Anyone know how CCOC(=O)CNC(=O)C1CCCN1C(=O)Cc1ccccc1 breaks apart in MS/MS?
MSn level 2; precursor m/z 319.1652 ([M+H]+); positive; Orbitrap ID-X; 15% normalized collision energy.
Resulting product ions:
Mz 70.0651 Int 661 "C4H8N+"
Mz 188.1071 Int 999 "C12H14NO+"
Mz 201.1236 Int 30 "C9H17N2O3+"
Mz 216.1022 Int 518 "C13H14NO2+"
